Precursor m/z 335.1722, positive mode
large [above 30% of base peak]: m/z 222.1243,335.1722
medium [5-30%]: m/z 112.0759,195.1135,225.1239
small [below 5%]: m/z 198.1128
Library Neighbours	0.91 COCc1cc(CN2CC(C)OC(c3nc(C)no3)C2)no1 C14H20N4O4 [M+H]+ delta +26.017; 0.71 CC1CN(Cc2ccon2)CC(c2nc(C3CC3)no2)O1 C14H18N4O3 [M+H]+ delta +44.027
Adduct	[M+H]+
Formula	C16H22N4O4
Fragments	225.1239 C11H17N2O3+, 222.1243 C11H16N3O2+, 198.1128 C10H16NO3+, 195.1135 C10H15N2O2+, 112.0759 C6H10NO+
Groups	methoxy; tertiary amine; morpholine
Smiles	COCc1cc(CN2CC(C)OC(c3nc(C4CC4)no3)C2)no1
Instrument	Bruker timsTOF Pro 2
Collision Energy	20 eV
Ccs	179.0
